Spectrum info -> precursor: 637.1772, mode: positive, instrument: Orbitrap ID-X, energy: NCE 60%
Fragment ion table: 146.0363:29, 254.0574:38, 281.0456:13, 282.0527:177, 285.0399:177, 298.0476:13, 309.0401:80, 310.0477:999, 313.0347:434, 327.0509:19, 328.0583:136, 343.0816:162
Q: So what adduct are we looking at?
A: [M+H]+
Q: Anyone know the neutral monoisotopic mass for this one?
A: 636.1690
Q: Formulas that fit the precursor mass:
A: C16H30F6N10O6S2 (+0.6 ppm), C29H32O16 (+1.4 ppm), C16H40Cl2FN10O5PS2 (-3.8 ppm), C28H30F6N2O6S (-4.6 ppm); 549 CHNOPSFCl formulas within 5 ppm
Q: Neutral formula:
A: C29H32O16
Q: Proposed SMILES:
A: COc1c(OC2OC(COC3OCC(O)(CO)C3O)C(O)C(O)C2O)cc2occ(-c3ccc4c(c3)OCO4)c(=O)c2c1OC
